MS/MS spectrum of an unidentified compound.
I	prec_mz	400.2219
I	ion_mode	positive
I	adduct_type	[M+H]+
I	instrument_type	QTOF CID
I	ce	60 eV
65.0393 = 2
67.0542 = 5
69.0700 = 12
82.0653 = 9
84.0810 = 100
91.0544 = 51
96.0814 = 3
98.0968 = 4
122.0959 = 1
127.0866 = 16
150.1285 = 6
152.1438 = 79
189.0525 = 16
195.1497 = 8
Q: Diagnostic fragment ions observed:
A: 91.0544 = benzyl/tropylium; 84.0810 = tetrahydropyridinium (piperidine type)
Q: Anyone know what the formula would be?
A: C20H28F3N3O2
Q: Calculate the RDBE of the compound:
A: 7
Q: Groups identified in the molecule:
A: tertiary amine; urea; benzene ring; piperidine; trifluoromethyl
Q: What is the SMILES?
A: O=C(NCc1ccccc1OCC(F)(F)F)NC1CCN(C2CCCC2)CC1
Q: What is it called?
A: 1-(1-cyclopentylpiperidin-4-yl)-3-{[2-(2,2,2-trifluoroethoxy)phenyl]methyl}urea
